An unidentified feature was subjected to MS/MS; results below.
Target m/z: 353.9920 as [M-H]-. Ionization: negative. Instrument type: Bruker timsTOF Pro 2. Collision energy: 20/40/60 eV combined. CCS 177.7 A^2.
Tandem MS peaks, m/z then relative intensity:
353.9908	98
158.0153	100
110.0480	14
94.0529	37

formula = C13H14BrN3O2S
smiles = c1cc(Br)c2c(c1)N(S(=O)(=O)c1c(C)n[nH]c1C)CC2
